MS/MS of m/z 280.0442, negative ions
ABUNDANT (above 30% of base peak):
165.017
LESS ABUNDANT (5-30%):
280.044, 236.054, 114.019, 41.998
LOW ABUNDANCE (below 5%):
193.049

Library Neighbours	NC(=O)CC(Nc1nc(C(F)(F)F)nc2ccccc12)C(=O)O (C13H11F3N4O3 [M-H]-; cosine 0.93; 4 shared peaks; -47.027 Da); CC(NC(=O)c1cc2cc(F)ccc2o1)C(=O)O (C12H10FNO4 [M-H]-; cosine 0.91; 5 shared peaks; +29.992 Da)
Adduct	[M-H]-
Formula	C13H12FNO3S
Smiles	Cc1c(C(=O)NC(C)C(=O)O)sc2ccc(F)cc12
Instrument	Orbitrap ID-X
Collision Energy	NCE 20%
